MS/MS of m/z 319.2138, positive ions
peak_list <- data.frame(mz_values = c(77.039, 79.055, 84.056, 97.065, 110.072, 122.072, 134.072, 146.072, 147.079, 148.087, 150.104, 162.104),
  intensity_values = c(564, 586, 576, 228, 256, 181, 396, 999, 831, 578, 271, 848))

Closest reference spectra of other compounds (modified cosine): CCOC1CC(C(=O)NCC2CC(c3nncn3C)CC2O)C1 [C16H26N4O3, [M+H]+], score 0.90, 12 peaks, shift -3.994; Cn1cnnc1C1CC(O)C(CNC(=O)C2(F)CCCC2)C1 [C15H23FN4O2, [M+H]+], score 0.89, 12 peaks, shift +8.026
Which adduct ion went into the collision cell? [M+H]+
Determine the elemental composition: C17H26N4O2
Suggested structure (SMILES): Cn1cnnc1C1CC(O)C(CNC(=O)C(C2CC2)C2CC2)C1
What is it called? 2,2-dicyclopropyl-N-{[(1R,2R,4S)-2-hydroxy-4-(4-methyl-4H-1,2,4-triazol-3-yl)cyclopentyl]methyl}acetamide
MS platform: Bruker timsTOF Pro 2
Energy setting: 60 eV
CCS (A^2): 178.2
